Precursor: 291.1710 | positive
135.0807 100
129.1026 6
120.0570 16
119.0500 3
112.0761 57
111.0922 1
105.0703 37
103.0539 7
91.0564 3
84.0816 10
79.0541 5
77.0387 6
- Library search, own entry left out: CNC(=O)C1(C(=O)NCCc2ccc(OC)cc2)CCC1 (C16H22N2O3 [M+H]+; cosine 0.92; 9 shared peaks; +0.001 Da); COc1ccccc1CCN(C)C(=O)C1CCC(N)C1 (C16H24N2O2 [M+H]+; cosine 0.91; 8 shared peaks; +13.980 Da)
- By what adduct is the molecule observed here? [M+H]+
- What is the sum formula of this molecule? C16H22N2O3
- Interpreted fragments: 135.0807 C9H11O+, 112.0761 C6H10NO+, 105.0703 C8H9+
- Annotation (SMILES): COc1cccc(C(C)C(=O)N(C)C2CC(C(N)=O)C2)c1
- Instrument: Bruker timsTOF Pro 2
- CE: 40 eV
- Collision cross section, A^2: 173.3
